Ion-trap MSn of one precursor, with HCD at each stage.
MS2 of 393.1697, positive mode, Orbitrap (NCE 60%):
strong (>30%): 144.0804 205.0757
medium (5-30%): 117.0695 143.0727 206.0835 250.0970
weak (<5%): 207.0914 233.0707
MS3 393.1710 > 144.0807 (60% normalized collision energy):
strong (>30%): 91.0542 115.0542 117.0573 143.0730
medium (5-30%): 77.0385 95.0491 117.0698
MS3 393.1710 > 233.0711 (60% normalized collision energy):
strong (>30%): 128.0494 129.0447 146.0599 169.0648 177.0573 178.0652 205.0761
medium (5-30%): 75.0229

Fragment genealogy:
C25H21N4O+ -(C15H11N3O)-> C10H10N+
C25H21N4O+ -(C10H12N2)-> C15H9N2O+
What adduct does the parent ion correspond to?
[M+H]+
Assigned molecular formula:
C25H20N4O
Report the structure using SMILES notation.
N(CCc1c[nH]c2ccccc12)C(=O)c1cc(-c2cccnc2)nc2ccccc12
